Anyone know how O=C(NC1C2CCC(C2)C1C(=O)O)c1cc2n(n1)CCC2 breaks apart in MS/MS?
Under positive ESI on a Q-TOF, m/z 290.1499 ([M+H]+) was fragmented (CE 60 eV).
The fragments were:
s [>30%]: [135.0556 [C7H7N2O+] / 93.0336 [C6H5O+]]
m [5-30%]: [77.0388 [C6H5+] / 121.0653 [C8H9O+] / 65.0388 [C5H5+] / 91.0545 [C7H7+]]
w [<5%]: [79.0182 [C5H3O+] / 93.0705 [C7H9+]]
Collision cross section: 166.5
